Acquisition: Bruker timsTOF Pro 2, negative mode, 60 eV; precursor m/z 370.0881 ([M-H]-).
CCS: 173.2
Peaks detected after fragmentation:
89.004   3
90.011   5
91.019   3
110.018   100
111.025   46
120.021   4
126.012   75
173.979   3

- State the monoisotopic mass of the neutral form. 371.0951
- Can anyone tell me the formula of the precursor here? C15H17FN3O5S-
- Assign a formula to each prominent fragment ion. 111.025 C6H4FO-, 89.004 C6HO-
- Give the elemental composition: C15H18FN3O5S
- Top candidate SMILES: Cc1cc(NS(=O)(=O)c2ccc(OCC(=O)O)c(F)c2)nn1C(C)C
